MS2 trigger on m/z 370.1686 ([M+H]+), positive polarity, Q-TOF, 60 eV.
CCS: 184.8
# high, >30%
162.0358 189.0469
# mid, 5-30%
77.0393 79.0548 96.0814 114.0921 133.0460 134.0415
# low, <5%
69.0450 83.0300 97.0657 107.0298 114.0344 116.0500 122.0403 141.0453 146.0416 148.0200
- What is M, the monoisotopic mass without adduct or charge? 369.1601
- Formula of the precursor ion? C19H21FN5O2+
- Main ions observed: 189.0469 C10H6FN2O+, 114.0921 C6H12NO+, 79.0548 C6H7+
- Annotation, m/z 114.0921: C6H12NO+
- Precursor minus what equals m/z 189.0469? C9H15N3O
- Determine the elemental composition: C19H20FN5O2
- What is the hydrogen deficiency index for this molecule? 12
- Notes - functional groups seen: amide; alcohol; benzene ring; pyrazole; aryl fluoride
- Structure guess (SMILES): O=C(NC1CC(Cn2cccn2)CC1O)c1c[nH]nc1-c1ccccc1F
- Which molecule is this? rac-3-(2-fluorophenyl)-N-[(1R,2R)-2-hydroxy-4-[(1H-pyrazol-1-yl)methyl]cyclopentyl]-1H-pyrazole-4-carboxamide
